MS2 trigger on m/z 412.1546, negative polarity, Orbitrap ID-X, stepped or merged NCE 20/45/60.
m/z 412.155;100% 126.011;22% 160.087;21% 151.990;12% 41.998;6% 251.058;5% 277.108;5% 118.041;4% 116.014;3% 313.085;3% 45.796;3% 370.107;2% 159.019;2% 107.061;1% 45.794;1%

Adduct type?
[M-H]-
Neutral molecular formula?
C21H24ClN5O2
Peak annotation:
277.108 C16H13N4O-, 251.058 C12H12ClN2O2-, 160.087 C9H10N3-, 151.990 C7H3ClNO-, 126.011 C6H5ClN-, 118.041 C6H4N3-, 116.014 C7H2NO-, 41.998 CNO-
Which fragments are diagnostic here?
41.998 = cyanate
Groups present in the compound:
amide, benzene ring, pyridine, pyrazole, aryl chloride
Propose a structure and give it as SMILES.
CC(C)CNC(=O)c1ccc(NC(=O)c2cnc3c(cnn3C(C)C)c2)cc1Cl
